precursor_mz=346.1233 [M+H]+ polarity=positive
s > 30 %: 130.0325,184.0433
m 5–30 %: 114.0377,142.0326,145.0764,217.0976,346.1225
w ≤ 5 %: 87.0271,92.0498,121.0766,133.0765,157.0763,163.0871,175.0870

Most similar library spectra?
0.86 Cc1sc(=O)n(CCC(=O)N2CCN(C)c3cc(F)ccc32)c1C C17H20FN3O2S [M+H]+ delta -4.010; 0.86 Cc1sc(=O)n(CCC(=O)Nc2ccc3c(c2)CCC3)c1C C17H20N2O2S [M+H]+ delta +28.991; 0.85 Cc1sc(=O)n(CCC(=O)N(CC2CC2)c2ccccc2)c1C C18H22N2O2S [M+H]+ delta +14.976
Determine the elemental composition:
C17H19N3O3S
PRECURSOR_FORMULA:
C17H20N3O3S+
Determine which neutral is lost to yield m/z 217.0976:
C5H7NOS
Predicted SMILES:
Cc1sc(=O)n(CCC(=O)N2CCC(=O)Nc3ccccc32)c1C
Which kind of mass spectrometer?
Bruker timsTOF Pro 2
Energy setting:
20/40/60 eV combined
